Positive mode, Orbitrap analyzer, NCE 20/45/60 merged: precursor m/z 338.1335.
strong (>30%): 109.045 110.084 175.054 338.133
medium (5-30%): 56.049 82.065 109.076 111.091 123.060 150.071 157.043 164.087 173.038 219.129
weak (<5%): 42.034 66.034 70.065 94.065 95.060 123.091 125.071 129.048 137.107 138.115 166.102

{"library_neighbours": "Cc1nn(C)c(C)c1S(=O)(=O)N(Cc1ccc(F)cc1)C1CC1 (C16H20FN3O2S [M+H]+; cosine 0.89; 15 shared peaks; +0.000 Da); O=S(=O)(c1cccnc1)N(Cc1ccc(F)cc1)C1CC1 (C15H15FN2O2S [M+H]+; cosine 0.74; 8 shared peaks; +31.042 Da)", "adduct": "[M+H]+", "formula": "C16H20FN3O2S", "fragments": "175.054 C6H11N2O2S+; 111.091 C6H11N2+; 110.084 C6H10N2+; 109.045 C7H6F+; 56.049 C3H6N+", "smiles": "Cc1nn(C)c(C)c1S(=O)(=O)N(Cc1ccccc1F)C1CC1"}
